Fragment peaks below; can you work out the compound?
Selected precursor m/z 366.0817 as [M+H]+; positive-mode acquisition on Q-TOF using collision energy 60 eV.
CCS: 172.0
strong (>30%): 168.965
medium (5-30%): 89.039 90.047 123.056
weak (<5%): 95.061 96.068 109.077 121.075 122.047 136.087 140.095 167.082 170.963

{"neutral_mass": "365.0739", "precursor_ion": "C16H21BrN3O2+", "fragments": "168.965 C7H6Br+, 123.056 C6H7N2O+, 90.047 C7H6+, 89.039 C7H5+", "formula": "C16H20BrN3O2", "rdbe": "8", "groups": "amide, alcohol, benzene ring, pyrazole, aryl bromide", "name": "N-[(2-bromophenyl)methyl]-1-(2-hydroxyethyl)-N,3,5-trimethyl-1H-pyrazole-4-carboxamide", "smiles": "Cc1nn(CCO)c(C)c1C(=O)N(C)Cc1ccccc1Br"}
